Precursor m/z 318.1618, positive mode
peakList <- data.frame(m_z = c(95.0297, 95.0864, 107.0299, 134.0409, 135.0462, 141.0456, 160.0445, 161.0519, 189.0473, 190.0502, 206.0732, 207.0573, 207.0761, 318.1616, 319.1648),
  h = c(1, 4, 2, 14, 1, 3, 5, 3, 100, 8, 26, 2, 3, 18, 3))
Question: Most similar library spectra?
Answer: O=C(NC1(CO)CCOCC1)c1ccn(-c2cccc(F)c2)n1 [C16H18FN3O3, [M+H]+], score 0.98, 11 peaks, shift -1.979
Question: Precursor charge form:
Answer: [M+H]+
Question: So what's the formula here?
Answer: C17H20FN3O2
Question: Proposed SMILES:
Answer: O=C(NC1CCC(CO)CC1)c1ccn(-c2ccc(F)cc2)n1
Question: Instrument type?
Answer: Bruker timsTOF Pro 2
Question: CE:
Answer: stepped 20/40/60 eV
Question: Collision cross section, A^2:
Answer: 179.3
